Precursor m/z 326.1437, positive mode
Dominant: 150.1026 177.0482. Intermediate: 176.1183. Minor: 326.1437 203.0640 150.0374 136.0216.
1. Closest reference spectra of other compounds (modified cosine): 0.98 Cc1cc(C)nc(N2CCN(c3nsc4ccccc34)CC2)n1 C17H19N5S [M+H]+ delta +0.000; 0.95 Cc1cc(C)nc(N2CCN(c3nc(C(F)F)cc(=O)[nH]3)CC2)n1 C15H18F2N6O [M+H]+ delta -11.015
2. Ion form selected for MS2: [M+H]+
3. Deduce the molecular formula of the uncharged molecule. C17H19N5S
4. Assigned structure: CCc1cnc(N2CCN(c3nc4ccccc4s3)CC2)nc1
5. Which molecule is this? 2-[4-(5-ethylpyrimidin-2-yl)piperazin-1-yl]-1,3-benzothiazole
6. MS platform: Orbitrap ID-X
7. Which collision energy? NCE 45%
